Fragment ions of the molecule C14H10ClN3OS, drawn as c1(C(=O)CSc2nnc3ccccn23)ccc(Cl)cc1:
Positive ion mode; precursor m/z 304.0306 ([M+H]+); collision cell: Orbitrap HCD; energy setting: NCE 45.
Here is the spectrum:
78.0338|2
93.0447|12
94.0525|3
96.0443|27
120.0557|6
125.0152|14
150.0121|26
151.0199|100
152.0277|2
304.0311|8
